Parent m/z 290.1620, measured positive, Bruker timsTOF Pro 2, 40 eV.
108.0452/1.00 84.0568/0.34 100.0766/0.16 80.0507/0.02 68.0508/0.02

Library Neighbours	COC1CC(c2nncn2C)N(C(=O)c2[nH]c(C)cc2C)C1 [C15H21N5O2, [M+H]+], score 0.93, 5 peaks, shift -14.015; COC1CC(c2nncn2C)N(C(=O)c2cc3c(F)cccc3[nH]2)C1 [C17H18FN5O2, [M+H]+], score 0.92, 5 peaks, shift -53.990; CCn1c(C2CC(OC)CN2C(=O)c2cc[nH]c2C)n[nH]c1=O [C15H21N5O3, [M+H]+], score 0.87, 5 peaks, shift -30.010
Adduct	[M+H]+
Candidate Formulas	C11H20FN5O3 (-1.0 ppm), C14H19N5O2 (+2.9 ppm), C8H21F2N5O4 (-5.0 ppm), C13H23NO6 (+7.6 ppm); 13 CHNOPSFCl formulas within 10 ppm
Formula	C14H19N5O2
Groups	amide, methoxy, pyrrolidine
Smiles	COC1CC(c2nncn2C)N(C(=O)c2cc[nH]c2C)C1
Name	3-[(2S,4R)-4-methoxy-1-(2-methyl-1H-pyrrole-3-carbonyl)pyrrolidin-2-yl]-4-methyl-4H-1,2,4-triazole
